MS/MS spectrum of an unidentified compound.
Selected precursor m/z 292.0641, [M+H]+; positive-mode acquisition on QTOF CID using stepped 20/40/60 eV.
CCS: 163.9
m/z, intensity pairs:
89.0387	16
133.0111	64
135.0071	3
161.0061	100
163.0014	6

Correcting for [M+H]+, the parent compound comes out at 292.0641 - 1.0073 = 291.0568 Da.
Of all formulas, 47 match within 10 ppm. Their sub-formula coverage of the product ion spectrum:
C12H7F2N5O2 +0.1 ppm, 100%
C14H13NO4S +1.0 ppm, 100%
C9H8F3N5O3 -3.8 ppm, 100%
Equally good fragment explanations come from C14H13NO4S and C12H7F2N5O2. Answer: C14H13NO4S, with +1.0 ppm error and RDBE 9.
Explaining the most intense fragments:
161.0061 C9H5OS+, loss of C5H9NO3
133.0111 C8H5S+, loss of C6H9NO4
Annotated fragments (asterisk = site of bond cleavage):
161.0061 *C(=O)c1ccc2sccc2c1
133.0111 *c1ccc2sccc2c1
The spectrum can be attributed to 4-(1-benzothiophene-5-carbonyl)morpholine-3-carboxylic acid, C14H13NO4S, O=C(O)C1COCCN1C(=O)c1ccc2sccc2c1.
